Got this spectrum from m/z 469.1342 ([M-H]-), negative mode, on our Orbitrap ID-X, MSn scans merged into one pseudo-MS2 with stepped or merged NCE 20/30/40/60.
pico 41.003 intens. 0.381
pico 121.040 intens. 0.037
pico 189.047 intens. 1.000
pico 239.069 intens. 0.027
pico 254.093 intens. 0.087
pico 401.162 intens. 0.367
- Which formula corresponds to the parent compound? C23H23FN4O4S
- Enter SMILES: O=C(NCCn1nc(-c2ccc(F)cc2)ccc1=O)c1ccc(S(=O)(=O)N2CCCC2)cc1
